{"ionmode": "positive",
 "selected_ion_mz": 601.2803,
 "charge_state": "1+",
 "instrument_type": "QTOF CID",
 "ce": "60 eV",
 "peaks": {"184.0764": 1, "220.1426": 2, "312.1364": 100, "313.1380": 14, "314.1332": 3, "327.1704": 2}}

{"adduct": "[2M+Na]+", "neutral_mass": "289.1460", "formula": "C12H23N3O3S", "smiles": "CC(C)N(C)C(=O)N1CCC(N2CCCS2(=O)=O)C1"}
